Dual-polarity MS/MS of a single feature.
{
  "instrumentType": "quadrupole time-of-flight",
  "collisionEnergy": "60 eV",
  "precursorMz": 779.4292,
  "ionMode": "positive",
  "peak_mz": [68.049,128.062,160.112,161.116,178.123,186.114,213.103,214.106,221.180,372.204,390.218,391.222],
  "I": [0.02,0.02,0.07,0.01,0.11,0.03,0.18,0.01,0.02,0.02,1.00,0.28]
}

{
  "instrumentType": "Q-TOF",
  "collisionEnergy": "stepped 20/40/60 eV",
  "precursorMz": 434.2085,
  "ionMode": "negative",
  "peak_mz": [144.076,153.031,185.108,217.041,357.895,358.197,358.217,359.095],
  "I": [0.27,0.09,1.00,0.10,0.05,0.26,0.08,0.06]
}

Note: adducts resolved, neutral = 389.2110 from 779.4292 as [2M+H]+, 389.2103 from 434.2085 as [M+HCOO]-.
Neutral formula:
C24H27N3O2
Label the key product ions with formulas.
from the [M+HCOO]- precursor, 185.108 C12H13N2-
Structure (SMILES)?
n1(-c2ccc(CC(=O)N3CCC(CO)(c4ccccc4)C3)cc2)nc(C)cc1C
